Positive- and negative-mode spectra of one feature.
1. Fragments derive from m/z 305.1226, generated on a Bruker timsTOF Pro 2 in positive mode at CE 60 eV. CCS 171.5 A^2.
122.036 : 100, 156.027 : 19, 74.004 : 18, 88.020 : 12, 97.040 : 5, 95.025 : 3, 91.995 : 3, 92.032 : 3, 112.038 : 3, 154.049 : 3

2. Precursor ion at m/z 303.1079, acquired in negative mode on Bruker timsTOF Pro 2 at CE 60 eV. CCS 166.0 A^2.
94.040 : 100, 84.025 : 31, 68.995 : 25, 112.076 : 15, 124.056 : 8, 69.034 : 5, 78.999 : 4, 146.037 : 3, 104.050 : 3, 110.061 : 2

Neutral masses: 304.1153 from 305.1226 as [M+H]+; 304.1152 from 303.1079 as [M-H]-.
Deduce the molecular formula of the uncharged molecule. C12H15F3N4O2. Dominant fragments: from the [M-H]- precursor, 112.076 C6H10NO-, 104.050 C7H6N-, 94.040 C4H4N3-, 69.034 C4H5O-, 68.995 CF3-. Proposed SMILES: CC1(C)CN(C(=O)Nc2ccnnc2)CC(C(F)(F)F)O1.
